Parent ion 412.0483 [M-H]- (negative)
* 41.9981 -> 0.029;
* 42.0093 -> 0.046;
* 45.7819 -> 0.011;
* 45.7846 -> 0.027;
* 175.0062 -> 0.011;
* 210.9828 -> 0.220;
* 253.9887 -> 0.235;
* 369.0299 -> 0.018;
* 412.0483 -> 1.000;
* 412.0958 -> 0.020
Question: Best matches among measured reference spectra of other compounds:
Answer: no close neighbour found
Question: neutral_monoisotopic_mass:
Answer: 413.0559
Question: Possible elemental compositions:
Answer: C18H13Cl2N7O (-0.7 ppm), C13H10ClF2N9O3 (-1.8 ppm), C11H19Cl2F2N3O7 (-3.0 ppm), C9H19F3N5O4PS2 (-3.0 ppm), C13H15ClF3N5O3S (+4.7 ppm); 114 CHNOPSFCl formulas within 5 ppm
Question: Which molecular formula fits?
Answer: C18H13Cl2N7O
Question: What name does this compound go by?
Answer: rel-1-(2,4-dichlorophenyl)-N-[(R)-phenyl(1H-1,2,3,4-tetrazol-5-yl)methyl]-1H-pyrazole-3-carboxamide
Question: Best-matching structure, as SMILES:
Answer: O=C(NC(c1ccccc1)c1nn[nH]n1)c1ccn(-c2ccc(Cl)cc2Cl)n1
Question: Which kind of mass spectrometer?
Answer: Orbitrap ID-X
Question: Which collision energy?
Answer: NCE 20%
